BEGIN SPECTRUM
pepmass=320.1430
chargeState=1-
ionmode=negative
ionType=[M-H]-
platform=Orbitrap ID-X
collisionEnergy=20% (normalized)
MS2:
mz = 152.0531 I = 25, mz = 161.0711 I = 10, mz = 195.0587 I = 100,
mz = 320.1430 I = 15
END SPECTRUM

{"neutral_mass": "321.1511", "candidate_formulas": "C13H21F2N3O4 (+0.8 ppm), C16H23N3O2S (-2.6 ppm), C24H19N (-4.6 ppm); 17 CHNOPSFCl formulas within 5 ppm", "formula": "C16H23N3O2S", "precursor_ion": "C16H22N3O2S-", "groups": "amide, urea, thiophene", "smiles": "NC(=O)c1c(NC(=O)NC2CCCCC2)sc2c1CCCC2"}
